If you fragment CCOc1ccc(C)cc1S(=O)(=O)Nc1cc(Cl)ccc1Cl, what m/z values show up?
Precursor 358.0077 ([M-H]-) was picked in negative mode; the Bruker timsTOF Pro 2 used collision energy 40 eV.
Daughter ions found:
m/z 106.042 intensity 5
m/z 122.038 intensity 34
m/z 158.965 intensity 100 id C6H3Cl2N-
m/z 159.973 intensity 34 id C6H4Cl2N-
m/z 193.053 intensity 43
m/z 229.029 intensity 9
m/z 229.033 intensity 3
m/z 248.001 intensity 4
m/z 292.990 intensity 9 id C13H8ClNO3S-
m/z 294.000 intensity 17 id C13H9ClNO3S-
m/z 329.977 intensity 16 id C13H10Cl2NO3S-
m/z 358.011 intensity 16 id C15H14Cl2NO3S-
Collision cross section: 174.6
